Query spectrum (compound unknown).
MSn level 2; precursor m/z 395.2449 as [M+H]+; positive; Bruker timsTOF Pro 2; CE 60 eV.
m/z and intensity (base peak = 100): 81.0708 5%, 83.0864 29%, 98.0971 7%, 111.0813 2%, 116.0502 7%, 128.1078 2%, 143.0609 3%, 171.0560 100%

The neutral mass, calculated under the [M+H]+ assumption, is 395.2449 - 1.0073 = 394.2376 Da.
formula_candidates=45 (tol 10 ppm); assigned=C23H30N4O2; error=+1.9 ppm; rdbe=11
Assigned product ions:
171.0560 C10H7N2O+, loss of C13H24N2O
143.0609 C9H7N2+, loss of C14H24N2O2
98.0971 C6H12N+, loss of C17H19N3O2
83.0864 C6H11+, loss of C17H20N4O2
81.0708 C6H9+, loss of C17H22N4O2
Candidate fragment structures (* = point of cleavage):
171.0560 *C(=O)c1cn(-c2ccccc2)cn1
143.0609 *c1cn(-c2ccccc2)cn1
98.0971 *N1CCC(*)(C)CC1
83.0864 *C1CCC(C)C1
It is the C23H30N4O2 compound drawn as CC1CCC(C(=O)N2CCC(C)(NC(=O)c3cn(-c4ccccc4)cn3)CC2)C1.
